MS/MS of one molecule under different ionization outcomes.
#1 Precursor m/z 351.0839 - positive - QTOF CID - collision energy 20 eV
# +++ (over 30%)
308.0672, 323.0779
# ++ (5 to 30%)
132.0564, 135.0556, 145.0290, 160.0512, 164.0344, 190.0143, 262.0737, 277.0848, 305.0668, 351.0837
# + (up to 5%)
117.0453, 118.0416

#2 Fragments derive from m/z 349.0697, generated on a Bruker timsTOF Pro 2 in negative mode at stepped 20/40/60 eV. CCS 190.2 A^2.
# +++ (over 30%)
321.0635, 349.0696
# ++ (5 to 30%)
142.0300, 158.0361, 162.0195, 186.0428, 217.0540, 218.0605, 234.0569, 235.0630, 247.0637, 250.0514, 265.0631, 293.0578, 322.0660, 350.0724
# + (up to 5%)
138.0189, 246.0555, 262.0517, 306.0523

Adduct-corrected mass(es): 350.0766 from 351.0839 as [M+H]+, 350.0770 from 349.0697 as [M-H]-.
{"formula": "C16H10N6O4", "fragments": "from the [M+H]+ precursor, 190.0143 C9H4NO4+; 164.0344 C8H6NO3+; 145.0290 C9H5O2+", "smiles": "O=C(Nc1cccc(-c2nnn[nH]2)c1)c1cc2cc([N+](=O)[O-])ccc2o1"}
